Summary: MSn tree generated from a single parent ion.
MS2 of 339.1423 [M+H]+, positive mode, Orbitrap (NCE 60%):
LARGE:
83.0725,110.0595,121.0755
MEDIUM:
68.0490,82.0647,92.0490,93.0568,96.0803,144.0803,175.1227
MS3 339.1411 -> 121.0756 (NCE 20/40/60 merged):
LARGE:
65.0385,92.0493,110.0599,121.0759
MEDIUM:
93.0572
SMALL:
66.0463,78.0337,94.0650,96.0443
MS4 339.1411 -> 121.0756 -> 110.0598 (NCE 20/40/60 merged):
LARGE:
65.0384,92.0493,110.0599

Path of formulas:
C16H18F3N4O+ -(C9H9F3N2O)-> C7H9N2+
Q: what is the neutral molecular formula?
C16H17F3N4O
Any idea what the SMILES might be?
c1cnc(OC2CCN(Cc3ccccn3)CC2)nc1C(F)(F)F
